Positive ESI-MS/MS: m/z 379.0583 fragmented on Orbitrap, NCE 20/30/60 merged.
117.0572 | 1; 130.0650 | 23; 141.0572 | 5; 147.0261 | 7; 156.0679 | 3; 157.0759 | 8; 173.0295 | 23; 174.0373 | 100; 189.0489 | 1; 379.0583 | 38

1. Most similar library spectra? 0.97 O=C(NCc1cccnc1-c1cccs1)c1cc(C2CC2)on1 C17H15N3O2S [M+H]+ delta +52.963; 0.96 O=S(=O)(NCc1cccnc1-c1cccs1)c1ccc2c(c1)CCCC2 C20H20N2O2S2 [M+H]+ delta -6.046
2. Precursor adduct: [M+H]+
3. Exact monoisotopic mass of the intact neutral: 378.0508
4. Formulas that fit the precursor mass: C17H15FN2O3S2 (+0.6 ppm), C17H15O8P (+1.5 ppm), C15H17F2O5PS (+2.1 ppm), C13H14F3N4O2PS (-4.5 ppm), C25H8F2O2 (+4.7 ppm); 99 CHNOPSFCl formulas within 5 ppm
5. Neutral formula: C17H15FN2O3S2
6. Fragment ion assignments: 174.0373 C10H8NS+
7. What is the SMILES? COc1ccc(F)cc1S(=O)(=O)NCc1cccnc1-c1ccsc1
